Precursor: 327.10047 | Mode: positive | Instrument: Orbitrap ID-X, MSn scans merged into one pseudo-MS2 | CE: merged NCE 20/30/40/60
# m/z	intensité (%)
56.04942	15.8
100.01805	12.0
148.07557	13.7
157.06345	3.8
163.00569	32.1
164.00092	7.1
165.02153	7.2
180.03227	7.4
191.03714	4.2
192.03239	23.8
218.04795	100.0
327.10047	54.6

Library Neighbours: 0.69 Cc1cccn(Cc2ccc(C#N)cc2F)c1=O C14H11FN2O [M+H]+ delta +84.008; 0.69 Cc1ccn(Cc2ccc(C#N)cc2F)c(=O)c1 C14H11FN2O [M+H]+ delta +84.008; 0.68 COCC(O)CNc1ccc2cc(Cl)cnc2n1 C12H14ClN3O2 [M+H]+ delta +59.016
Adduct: [M+H]+
Formula: C17H15ClN4O
Fragments: 218.04795 C11H9ClN3+; 192.03239 C9H7ClN3+; 163.00569 C8H4ClN2+
Smiles: Cc1cc(OC2CN(c3ncnc4ccc(Cl)cc34)C2)ccn1
